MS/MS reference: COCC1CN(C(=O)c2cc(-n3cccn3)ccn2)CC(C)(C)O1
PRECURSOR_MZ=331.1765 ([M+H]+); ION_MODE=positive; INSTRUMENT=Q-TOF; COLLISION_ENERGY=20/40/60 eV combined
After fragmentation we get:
- dominant [above 30% of base peak]: 144.056 259.120 313.167 331.177
- intermediate [5-30%]: 76.020 84.082 142.123 172.051 201.078 227.093
- minor [below 5%]: 71.050 110.097 117.046 162.067 255.124 299.151
Ion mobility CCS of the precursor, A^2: 177.6
